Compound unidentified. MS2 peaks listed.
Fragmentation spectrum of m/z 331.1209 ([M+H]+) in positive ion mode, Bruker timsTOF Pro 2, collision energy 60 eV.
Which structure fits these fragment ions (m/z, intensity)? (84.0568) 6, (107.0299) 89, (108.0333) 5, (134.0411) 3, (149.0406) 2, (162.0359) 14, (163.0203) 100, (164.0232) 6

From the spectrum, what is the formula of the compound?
C16H15FN4O3
Give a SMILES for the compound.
C(=O)(c1cc2cc(F)ccc2o1)N1CCOC(c2nncn2C)C1
